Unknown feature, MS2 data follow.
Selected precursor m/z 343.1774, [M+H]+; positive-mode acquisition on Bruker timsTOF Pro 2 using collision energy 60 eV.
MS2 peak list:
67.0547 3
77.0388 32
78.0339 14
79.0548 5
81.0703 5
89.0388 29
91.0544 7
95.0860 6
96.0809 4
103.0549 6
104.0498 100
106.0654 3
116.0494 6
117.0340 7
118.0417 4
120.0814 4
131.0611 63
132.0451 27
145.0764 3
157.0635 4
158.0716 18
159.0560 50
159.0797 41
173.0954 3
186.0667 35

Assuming [M+H]+, what neutral mass results? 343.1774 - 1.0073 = 342.1701 Da.
There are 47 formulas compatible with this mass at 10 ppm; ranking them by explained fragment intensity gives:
C18H22N4O3 +2.7 ppm, 100%
C11H22N10OS +0.7 ppm, 93%
C12H23N8O2P +5.7 ppm, 93%
C11H19FN10O2 +7.2 ppm, 93%
C13H20F2N8O -7.9 ppm, 93%
Consensus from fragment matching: C18H22N4O3 (+2.7 ppm error, RDBE 10).
Main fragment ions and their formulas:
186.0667 C10H8N3O+, loss of C8H15NO2
159.0797 C11H11O+, loss of C7H12N4O2
158.0716 C9H8N3+, loss of C9H15NO3
132.0451 C8H6NO+, loss of C10H17N3O2
104.0498 C7H6N+, loss of C11H17N3O3
89.0388 C7H5+, loss of C11H18N4O3
77.0388 C6H5+, loss of C12H18N4O3; phenyl
Q: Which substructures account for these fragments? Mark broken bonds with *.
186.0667 *C(=O)c1ccc(-n2cncn2)c(C)c1
158.0716 *c1ccc(-n2cncn2)c(C)c1
89.0388 *c1ccc(*)c(C)c1
Matched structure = 2-{1-[3-methyl-4-(1H-1,2,4-triazol-1-yl)benzoyl]azepan-4-yl}acetic acid, C18H22N4O3, Cc1cc(C(=O)N2CCCC(CC(=O)O)CC2)ccc1-n1cncn1
